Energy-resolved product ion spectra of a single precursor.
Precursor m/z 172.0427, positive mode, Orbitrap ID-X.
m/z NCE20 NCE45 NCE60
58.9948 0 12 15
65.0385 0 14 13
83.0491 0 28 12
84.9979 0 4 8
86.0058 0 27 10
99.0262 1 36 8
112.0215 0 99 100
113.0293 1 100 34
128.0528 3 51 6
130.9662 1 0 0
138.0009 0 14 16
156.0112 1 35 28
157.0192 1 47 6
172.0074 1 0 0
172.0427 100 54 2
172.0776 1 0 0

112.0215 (C5H6NS+) becomes the base peak at high energy, while 172.0427 (C7H10NO2S+) holds that role at low energy.
1. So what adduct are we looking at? [M+H]+
2. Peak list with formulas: 157.0192 C6H7NO2S+, 156.0112 C6H6NO2S+, 138.0009 C6H4NOS+, 128.0528 C6H10NS+, 113.0293 C5H7NS+, 112.0215 C5H6NS+, 86.0058 C3H4NS+
3. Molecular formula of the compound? C7H9NO2S
4. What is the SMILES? CC(C)c1ncsc1C(=O)O
